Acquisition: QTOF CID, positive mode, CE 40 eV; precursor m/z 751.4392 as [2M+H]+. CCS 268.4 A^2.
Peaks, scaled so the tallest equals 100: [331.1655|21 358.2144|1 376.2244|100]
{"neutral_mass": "375.2158", "formula": "C20H29N3O4", "fragments": "376.2244 C20H30N3O4+; 331.1655 C18H23N2O4+", "groups": "carboxylic acid; amide; lactam; tertiary amine; benzene ring", "smiles": "N1(c2c(C)cc(C)cc2C)CC(C(=O)N(CCN(C)C)CC(=O)O)CC1=O"}
